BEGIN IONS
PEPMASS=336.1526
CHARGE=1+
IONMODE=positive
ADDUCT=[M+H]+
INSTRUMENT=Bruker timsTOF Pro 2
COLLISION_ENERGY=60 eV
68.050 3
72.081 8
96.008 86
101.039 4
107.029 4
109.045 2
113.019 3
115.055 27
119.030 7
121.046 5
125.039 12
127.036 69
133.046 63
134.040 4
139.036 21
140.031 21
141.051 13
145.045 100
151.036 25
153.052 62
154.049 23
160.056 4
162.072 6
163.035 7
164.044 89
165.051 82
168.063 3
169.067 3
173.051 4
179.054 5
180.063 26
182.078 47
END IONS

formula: C17H19F2N3O2
smiles: CC(C)N1CCC(NC(=O)c2ccon2)C1c1ccc(F)c(F)c1
